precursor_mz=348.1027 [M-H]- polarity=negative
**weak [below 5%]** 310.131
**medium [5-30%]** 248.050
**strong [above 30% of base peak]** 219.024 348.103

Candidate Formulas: C8H21ClFN7O3S (+0.2 ppm), C16H19N3O4S (+1.0 ppm), C12H22ClF2NO6 (-1.1 ppm), C13H23ClF3NO2S (+2.8 ppm); 46 CHNOPSFCl formulas within 5 ppm
Formula: C16H19N3O4S
Groups: amide, carbamate, furan, thiazole
Smiles: CC(C)(C)OC(=O)N1CCc2nc(NC(=O)c3ccoc3)sc2C1
Instrument: Orbitrap ID-X
Collision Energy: 20% (normalized)
